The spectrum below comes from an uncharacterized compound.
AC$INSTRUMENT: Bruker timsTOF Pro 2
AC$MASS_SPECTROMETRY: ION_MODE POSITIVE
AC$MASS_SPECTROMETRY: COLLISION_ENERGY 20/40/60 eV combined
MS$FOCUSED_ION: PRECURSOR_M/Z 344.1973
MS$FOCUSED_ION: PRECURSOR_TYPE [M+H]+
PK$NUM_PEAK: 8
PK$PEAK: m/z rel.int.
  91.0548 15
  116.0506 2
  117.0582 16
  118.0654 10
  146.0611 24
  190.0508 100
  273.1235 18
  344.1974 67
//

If [M+H]+ is correct, the neutral compound is 344.1973 - 1.0073 = 343.1900 Da.
Only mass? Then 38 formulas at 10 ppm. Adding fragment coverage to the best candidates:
C19H25N3O3 +1.3 ppm, 100%
C13H26N7O2P +4.3 ppm, 100%
C12H22FN9O2 +5.8 ppm, 100%
C17H24F3N3O +8.4 ppm, 100%
Tied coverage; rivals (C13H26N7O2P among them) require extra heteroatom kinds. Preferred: C19H25N3O3, +1.3 ppm, RDBE 9.
So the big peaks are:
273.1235 C15H17N2O3+, loss of pyrrolidine (C4H9N)
190.0508 C10H8NO3+, loss of C9H18N2
146.0611 C9H8NO+, loss of C10H18N2O2
118.0654 C8H8N+, loss of C11H18N2O3
117.0582 C8H7N+, loss of C11H19N2O3
91.0548 C7H7+, loss of C12H19N3O3
Annotation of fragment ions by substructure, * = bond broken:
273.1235 *C1CCCN(C(=O)c2ccc(N3CCOC3=O)cc2)C1
190.0508 *C(=O)c1ccc(N2CCOC2=O)cc1
Record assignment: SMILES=O=C(c1ccc(N2CCOC2=O)cc1)N1CCCC(N2CCCC2)C1; formula=C19H25N3O3
